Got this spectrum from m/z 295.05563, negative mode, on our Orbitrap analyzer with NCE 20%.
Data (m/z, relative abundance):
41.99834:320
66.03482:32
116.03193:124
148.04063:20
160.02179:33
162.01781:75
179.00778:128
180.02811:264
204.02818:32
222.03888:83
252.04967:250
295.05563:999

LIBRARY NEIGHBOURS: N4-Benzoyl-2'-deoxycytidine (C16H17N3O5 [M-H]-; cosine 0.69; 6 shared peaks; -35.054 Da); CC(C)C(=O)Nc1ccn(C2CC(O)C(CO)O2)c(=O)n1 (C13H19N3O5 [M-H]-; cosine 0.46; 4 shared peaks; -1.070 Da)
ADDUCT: [M-H]-
CANDIDATE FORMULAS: C9H12N8S2 (+0.9 ppm), C10H11F3N2O5 (+3.0 ppm), C13H11ClF2N4 (-3.8 ppm); 30 CHNOPSFCl formulas within 5 ppm
FORMULA: C10H11F3N2O5
PRECURSOR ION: C10H10F3N2O5-
RDBE: 5
NAME: Trifluridine
SMILES: O=c1[nH]c(=O)n(C2CC(O)C(CO)O2)cc1C(F)(F)F
